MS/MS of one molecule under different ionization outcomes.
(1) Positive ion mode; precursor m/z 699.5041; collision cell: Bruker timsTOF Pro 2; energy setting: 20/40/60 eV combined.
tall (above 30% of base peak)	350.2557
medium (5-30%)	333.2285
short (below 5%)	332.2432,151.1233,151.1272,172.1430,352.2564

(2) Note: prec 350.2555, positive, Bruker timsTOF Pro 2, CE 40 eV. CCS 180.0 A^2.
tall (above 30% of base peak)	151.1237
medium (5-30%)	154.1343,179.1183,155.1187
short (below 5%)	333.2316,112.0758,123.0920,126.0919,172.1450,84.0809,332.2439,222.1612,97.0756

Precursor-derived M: 349.2484 from 699.5041 as [2M+H]+, 349.2482 from 350.2555 as [M+H]+.
- Give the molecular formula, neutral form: C18H31N5O2
- Which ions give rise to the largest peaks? from the [2M+H]+ precursor, 350.2557 C18H32N5O2+, 333.2285 C18H29N4O2+, 332.2432 C18H30N5O+, 151.1233 C9H15N2+
- Proposed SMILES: C1CCC(C(=O)NCCN)CN1C(=O)Cc1c(CC)nn(C)c1CC
- Molecule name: N-(2-aminoethyl)-1-[2-(3,5-diethyl-1-methyl-1H-pyrazol-4-yl)acetyl]piperidine-3-carboxamide
